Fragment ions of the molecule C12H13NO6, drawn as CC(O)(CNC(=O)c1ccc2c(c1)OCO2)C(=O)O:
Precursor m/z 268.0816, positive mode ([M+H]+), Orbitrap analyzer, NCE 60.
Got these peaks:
30-100%: [65.0387, 149.0239]
5-30%: [109.0288, 121.0289, 139.0396]
